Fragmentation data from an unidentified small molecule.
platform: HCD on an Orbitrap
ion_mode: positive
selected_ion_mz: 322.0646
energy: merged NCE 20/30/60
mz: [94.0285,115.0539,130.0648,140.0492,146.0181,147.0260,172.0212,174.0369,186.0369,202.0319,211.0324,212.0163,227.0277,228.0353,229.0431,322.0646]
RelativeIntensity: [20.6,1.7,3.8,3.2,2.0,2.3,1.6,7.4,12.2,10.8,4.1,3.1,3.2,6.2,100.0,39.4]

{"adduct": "[M+H]+", "formula": "C17H11N3O2S", "smiles": "N(=Cc1ccco1)n1cnc2sc(-c3ccccc3)cc2c1=O"}
